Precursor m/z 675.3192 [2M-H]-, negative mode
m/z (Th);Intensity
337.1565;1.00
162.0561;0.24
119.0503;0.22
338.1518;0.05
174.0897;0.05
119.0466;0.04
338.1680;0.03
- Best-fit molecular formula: C20H22N2O3
- Elucidated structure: CC(NC(=O)N1CCC2(C1)OCc1ccccc12)c1cccc(O)c1
- Instrument: Bruker timsTOF Pro 2
- Collision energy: 60 eV
- CCS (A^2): 250.1
